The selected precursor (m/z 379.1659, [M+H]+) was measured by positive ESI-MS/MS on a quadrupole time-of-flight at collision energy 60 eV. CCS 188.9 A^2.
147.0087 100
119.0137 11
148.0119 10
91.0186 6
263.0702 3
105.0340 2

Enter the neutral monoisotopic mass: 378.1580. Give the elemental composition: C22H22N2O4. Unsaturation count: 13. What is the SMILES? Cc1c(-c2ccccc2)oc2c(C(=O)NCC(C)(C)C(N)=O)cccc2c1=O.
